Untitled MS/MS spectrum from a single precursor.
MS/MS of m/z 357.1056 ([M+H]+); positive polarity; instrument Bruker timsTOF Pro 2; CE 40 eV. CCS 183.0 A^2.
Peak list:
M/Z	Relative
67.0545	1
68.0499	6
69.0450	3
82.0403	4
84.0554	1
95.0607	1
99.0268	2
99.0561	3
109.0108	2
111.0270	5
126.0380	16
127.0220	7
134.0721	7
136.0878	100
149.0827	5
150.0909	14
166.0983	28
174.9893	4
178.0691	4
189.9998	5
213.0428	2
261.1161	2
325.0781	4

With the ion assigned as [M+H]+, the free molecule has mass 357.1056 - 1.0073 = 356.0983.
114 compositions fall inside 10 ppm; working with C14H20N4O3S2 (+1.8 ppm; RDBE 7).
With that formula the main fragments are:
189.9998 C6H8NO2S2+, loss of C8H13N3O
174.9893 C6H7O2S2+, loss of C8H14N4O
166.0983 C8H12N3O+, loss of C6H9NO2S2
149.0827 C7H9N4+, loss of C7H12O3S2
136.0878 C7H10N3+, loss of C7H11NO3S2
134.0721 C7H8N3+, loss of C7H13NO3S2
111.0270 C6H7S+, loss of C8H14N4O3S
82.0403 C3H4N3+, loss of C11H17NO3S2
68.0499 C4H6N+, loss of C10H15N3O3S2
Cleaved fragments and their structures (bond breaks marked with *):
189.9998 *NS(=O)(=O)c1cc(C)c(C)s1
174.9893 *S(=O)(=O)c1cc(C)c(C)s1
166.0983 *C1CCCn2nc(COC)nc21
149.0827 *Cc1nc2n(n1)CCCC2N*
Candidate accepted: COCc1nc2n(n1)CCCC2NS(=O)(=O)c1cc(C)c(C)s1, C14H20N4O3S2.
Other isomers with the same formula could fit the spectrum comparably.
